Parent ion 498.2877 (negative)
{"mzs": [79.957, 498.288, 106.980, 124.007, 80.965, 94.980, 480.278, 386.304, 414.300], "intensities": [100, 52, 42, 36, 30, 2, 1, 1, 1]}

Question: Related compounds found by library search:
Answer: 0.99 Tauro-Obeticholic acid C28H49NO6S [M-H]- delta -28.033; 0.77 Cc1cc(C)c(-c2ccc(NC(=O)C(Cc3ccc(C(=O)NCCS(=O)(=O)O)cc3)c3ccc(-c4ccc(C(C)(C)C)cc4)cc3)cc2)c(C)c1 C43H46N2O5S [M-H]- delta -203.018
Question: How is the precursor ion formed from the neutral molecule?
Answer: [M-H]-
Question: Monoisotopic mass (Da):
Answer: 499.2968
Question: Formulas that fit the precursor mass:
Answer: C27H41ClF3N3 (+1.7 ppm), C25H37F4N5O (+3.1 ppm), C26H45NO6S (-3.6 ppm); 51 CHNOPSFCl formulas within 5 ppm
Question: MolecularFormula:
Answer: C26H45NO6S
Question: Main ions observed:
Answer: 124.007 C2H6NO3S-; 106.980 C2H3O3S-; 79.957 O3S-
Question: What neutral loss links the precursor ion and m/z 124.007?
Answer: C24H38O3
Question: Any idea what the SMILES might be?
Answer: C(CC(C)C1CCC2C3C(O)CC4CC(O)CCC4(C)C3CCC12C)C(=O)NCCS(=O)(=O)O
Question: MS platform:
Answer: Orbitrap ID-X
Question: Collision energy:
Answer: NCE 75%
